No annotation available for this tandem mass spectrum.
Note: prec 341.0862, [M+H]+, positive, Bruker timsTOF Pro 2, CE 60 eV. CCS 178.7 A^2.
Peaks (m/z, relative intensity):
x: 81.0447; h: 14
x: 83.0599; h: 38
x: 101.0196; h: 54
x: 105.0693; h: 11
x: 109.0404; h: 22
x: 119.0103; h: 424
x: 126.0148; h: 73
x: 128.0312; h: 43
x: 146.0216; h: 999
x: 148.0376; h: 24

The [M+H]+ assignment implies a neutral mass of 341.0862 - 1.0073 = 340.0789 Da.
We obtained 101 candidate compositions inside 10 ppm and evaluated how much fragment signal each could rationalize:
C11H12F4N4O4 -1.6 ppm, 100%
C14H11F3N4O3 +1.8 ppm, 100%
C12H8N10O3 +2.5 ppm, 100%
NOTE: C14H11F3N4O3 and C12H8N10O3 tie on coverage -> reporting C14H11F3N4O3 (+1.8 ppm, RDBE 10)
So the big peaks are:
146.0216 C6H3F3N+, loss of C8H9N3O3
128.0312 C6H4F2N+, loss of C8H8FN3O3
126.0148 C6H2F2N+, loss of C8H10FN3O3
83.0599 C4H7N2+, loss of C10H5F3N2O3
Observed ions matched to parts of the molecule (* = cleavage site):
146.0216 *Nc1ccc(F)c(F)c1F
Compound: c1(F)c(NC(=O)C(=O)NCc2nc(C3CC3)no2)ccc(F)c1F; Formula: C14H11F3N4O3
